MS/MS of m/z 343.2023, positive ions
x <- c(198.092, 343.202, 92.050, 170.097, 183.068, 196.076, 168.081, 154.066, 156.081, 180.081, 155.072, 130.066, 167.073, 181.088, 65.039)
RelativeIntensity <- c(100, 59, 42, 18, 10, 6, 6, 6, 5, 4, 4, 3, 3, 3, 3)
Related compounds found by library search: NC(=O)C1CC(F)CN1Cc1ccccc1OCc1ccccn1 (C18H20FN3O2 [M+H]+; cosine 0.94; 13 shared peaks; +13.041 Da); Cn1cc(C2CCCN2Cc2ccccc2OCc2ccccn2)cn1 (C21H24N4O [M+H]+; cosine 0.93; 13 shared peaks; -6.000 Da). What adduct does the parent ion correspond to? [M+H]+. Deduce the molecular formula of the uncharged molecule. C20H26N2O3. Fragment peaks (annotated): 198.092 C13H12NO+; 170.097 C12H12N+; 92.050 C6H6N+. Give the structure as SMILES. COCC1CC(OC)CN1Cc1ccccc1OCc1ccccn1. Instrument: Bruker timsTOF Pro 2. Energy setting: stepped 20/40/60 eV. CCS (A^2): 172.7.
